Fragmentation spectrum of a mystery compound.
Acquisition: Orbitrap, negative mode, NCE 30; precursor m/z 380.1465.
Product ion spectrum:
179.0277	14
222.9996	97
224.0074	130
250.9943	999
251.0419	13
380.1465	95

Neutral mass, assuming [M-H]-: 380.1465 + 1.0073 = 381.1538 Da.
Accurate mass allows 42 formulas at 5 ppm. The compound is C18H27N3O2S2 (-1.8 ppm, 7 rings plus double bonds).
Major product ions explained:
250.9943 C10H7N2O2S2-, loss of C8H19N
224.0074 C9H8N2OS2-, loss of C9H18NO
222.9996 C9H7N2OS2-, loss of C9H19NO
Annotation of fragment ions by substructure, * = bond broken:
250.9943 *C(=O)CSc1nc2sc(C)c(C)c2c(=O)[nH]1
224.0074 *CSc1nc2sc(C)c(C)c2c(=O)[nH]1
222.9996 *CSc1nc2sc(C)c(C)c2c(=O)[nH]1
Result: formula C18H27N3O2S2, SMILES CCCCN(CCCC)C(=O)CSc1nc2sc(C)c(C)c2c(=O)[nH]1
